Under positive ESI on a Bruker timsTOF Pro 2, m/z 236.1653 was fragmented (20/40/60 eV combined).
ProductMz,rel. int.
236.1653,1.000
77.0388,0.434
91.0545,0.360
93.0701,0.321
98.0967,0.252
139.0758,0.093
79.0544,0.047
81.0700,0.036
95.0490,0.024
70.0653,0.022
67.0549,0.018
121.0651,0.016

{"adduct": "[M+H-H2O]+", "candidate_formulas": "C14H23NO3 (+3.1 ppm), C8H24N5O2P (+7.2 ppm), C7H20FN7O2 (+9.2 ppm); 8 CHNOPSFCl formulas within 10 ppm", "formula": "C14H23NO3", "groups": "amide; alcohol", "smiles": "CN(CC1(CO)CC1)C(=O)C1CC12CCOCC2"}
